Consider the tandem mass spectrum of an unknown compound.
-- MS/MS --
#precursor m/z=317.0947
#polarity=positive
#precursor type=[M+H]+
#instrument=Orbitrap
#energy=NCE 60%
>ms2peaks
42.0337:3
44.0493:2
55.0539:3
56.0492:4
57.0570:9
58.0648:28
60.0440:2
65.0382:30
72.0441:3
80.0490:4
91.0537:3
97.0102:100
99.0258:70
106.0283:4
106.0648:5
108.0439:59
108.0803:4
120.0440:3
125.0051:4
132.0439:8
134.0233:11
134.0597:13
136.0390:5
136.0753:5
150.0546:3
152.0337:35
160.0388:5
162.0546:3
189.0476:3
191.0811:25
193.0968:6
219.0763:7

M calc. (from [M+H]+): 317.0947 - 1.0073 = 316.0874 Da
Filtering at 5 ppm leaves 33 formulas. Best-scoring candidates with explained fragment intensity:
C10H17N6O2PS +0.9 ppm, 91%
C16H16N2O3S -2.3 ppm, 100%
C9H13FN8O2S +2.5 ppm, 92%
The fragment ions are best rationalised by C16H16N2O3S (delta -2.3 ppm, RDBE 10).
Diagnostic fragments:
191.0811 C10H11N2O2+, loss of C6H6OS
134.0597 C8H8NO+, loss of C8H9NO2S
134.0233 C7H4NO2+, loss of C9H13NOS
108.0439 C6H6NO+, loss of C10H11NO2S
99.0258 C5H7S+, loss of C11H10N2O3
97.0102 C5H5S+, loss of C11H12N2O3
65.0382 C5H5+, loss of C11H12N2O3S
58.0648 C3H8N+, loss of C13H9NO3S
57.0570 C3H7N+, loss of C13H10NO3S
Here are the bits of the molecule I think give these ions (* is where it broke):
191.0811 *Nc1ccc2c(c1)C(=O)N(C)CCO2
99.0258 *Cc1cccs1
97.0102 *Cc1cccs1
58.0648 *CCN(*)C
Formula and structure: C16H16N2O3S; CN1CCOc2ccc(NC(=O)Cc3cccs3)cc2C1=O
